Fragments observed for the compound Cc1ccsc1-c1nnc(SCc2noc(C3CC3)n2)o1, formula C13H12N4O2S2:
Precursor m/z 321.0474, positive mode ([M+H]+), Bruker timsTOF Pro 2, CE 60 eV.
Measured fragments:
68.050 41
69.034 33
78.035 20
80.050 134
94.995 20
96.003 158
97.011 148
100.022 37
110.007 43
122.007 999
123.014 552
124.022 350
125.006 121
137.017 29
153.979 23
CCS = 173.0
